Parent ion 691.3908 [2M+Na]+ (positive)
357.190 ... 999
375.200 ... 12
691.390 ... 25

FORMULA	C17H26N4O3
FRAGMENTS	357.190 C17H26N4NaO3+
INSTRUMENT	Bruker timsTOF Pro 2
COLLISION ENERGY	20 eV
CCS	262.2
